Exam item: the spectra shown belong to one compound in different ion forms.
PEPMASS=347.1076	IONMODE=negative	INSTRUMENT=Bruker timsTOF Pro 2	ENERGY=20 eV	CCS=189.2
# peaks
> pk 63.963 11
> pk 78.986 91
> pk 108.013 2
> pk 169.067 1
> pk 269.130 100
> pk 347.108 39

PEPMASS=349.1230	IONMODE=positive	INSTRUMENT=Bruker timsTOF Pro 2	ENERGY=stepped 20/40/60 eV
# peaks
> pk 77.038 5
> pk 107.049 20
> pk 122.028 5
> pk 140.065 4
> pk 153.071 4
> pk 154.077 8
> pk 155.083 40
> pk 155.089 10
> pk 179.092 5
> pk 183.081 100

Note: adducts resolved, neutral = 348.1149 from 347.1076 as [M-H]-; 348.1157 from 349.1230 as [M+H]+.
What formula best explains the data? C17H20N2O4S. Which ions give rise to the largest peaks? from the [M-H]- precursor, 269.130 C16H17N2O2-; 78.986 CH3O2S-; 63.963 O2S-. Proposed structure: CN(CC(=O)NCc1ccc(Oc2ccccc2)cc1)S(C)(=O)=O.
